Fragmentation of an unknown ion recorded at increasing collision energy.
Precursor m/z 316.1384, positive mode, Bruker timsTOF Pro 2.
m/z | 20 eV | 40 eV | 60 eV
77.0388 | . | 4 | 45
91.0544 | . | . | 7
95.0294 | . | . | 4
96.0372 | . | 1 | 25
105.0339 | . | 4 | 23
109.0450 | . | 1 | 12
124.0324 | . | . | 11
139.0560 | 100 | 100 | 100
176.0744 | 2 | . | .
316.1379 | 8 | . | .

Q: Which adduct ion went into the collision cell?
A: [M+H]+
Q: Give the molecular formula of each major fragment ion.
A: 139.0560 C8H8FO+, 124.0324 C7H5FO+, 109.0450 C7H6F+, 105.0339 C7H5O+, 96.0372 C6H5F+, 77.0388 C6H5+
Q: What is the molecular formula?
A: C15H22FNO3S
Q: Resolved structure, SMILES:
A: COc1ccc(CN(C)C2CCCC2S(C)(=O)=O)cc1F
